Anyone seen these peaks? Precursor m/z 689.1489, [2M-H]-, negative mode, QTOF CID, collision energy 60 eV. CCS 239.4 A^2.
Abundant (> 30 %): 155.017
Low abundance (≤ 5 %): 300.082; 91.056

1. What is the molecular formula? C16H15N3O4S
2. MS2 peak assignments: 155.017 C7H7O2S-
3. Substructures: carboxylic acid, aniline nitrogen, sulfonamide, benzene ring, pyrazole
4. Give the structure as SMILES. Cc1cc(NS(=O)(=O)c2ccc(CC(=O)O)cc2)cc2[nH]ncc12
